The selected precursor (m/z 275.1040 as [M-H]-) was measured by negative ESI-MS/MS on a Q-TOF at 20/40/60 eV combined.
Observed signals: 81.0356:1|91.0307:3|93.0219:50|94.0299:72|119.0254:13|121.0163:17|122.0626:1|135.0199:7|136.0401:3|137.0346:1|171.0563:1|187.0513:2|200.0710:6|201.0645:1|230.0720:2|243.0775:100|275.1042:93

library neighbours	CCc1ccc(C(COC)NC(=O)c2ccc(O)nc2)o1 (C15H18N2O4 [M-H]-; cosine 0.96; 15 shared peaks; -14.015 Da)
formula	C14H16N2O4
precursor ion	C14H15N2O4-
fragments	243.0775 C13H11N2O3-; 94.0299 C5H4NO-; 93.0219 C5H3NO-
neutral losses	CH4O (methanol) to 243.0775
smiles	COCC(NC(=O)c1ccc(O)nc1)c1ccc(C)o1
